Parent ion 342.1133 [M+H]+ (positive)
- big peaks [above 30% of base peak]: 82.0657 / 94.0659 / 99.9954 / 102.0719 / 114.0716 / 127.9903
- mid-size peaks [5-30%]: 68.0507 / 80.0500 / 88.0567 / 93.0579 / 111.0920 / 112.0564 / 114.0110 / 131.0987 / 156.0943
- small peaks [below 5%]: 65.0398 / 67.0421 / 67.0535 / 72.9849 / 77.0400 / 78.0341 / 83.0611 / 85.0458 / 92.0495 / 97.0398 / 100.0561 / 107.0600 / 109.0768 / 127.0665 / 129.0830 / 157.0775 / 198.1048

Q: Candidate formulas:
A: C14H17ClFN5O2 (+1.6 ppm), C12H22ClFN3O3P (-3.3 ppm), C12H16ClF4N5 (+8.8 ppm); 73 CHNOPSFCl formulas within 10 ppm
Q: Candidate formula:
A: C14H17ClFN5O2
Q: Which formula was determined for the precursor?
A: C14H18ClFN5O2+
Q: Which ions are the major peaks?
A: 127.9903 C5H3ClNO+, 114.0716 C6H9FN+, 102.0719 C5H9FN+
Q: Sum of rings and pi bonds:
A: 8
Q: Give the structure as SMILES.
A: Cc1nc(CN2CC(F)CC2CNC(=O)c2cc(Cl)c[nH]2)no1
Q: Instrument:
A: Bruker timsTOF Pro 2
Q: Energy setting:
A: 60 eV
Q: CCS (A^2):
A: 178.6
